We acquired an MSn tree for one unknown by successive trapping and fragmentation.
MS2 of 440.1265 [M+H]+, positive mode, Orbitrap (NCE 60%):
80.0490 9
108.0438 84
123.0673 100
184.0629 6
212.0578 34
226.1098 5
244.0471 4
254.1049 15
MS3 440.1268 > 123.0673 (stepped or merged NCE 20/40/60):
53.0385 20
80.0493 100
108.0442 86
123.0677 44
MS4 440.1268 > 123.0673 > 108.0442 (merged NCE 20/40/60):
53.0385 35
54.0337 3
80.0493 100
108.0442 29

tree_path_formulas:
C22H22N3O5S+ -(C15H13N2O4S)-> C7H9NO+ -(CH3)-> C6H6NO+
Molecular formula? C22H21N3O5S. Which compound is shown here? N-(2-methoxyphenyl)-10-oxo-11-propyl-10,11-dihydropyrido[3,2-b][1,4]benzoxazepine-8-sulfonamide. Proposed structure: CCCN1C(=O)c2cc(S(=O)(=O)Nc3ccccc3OC)ccc2Oc2cccnc21.
